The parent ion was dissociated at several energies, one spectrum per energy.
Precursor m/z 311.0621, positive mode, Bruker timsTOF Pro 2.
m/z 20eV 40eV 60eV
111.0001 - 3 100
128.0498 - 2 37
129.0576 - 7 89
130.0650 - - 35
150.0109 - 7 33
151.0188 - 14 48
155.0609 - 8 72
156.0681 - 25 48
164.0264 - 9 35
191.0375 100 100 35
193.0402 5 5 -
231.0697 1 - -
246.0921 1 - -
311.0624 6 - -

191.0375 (C10H8ClN2+) rules the low-energy spectrum, and 111.0001 (C6H4Cl+) rules the high-energy one.
{"adduct": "[M+H]+", "fragments": "191.0375 C10H8ClN2+, 156.0681 C10H8N2+, 155.0609 C10H7N2+, 128.0498 C9H6N+, 111.0001 C6H4Cl+", "formula": "C14H15ClN2O2S", "smiles": "O=S(=O)(Cc1ccn(-c2ccc(Cl)cc2)n1)CC1CC1", "name": "1-(4-chlorophenyl)-3-(cyclopropylmethanesulfonylmethyl)-1H-pyrazole"}
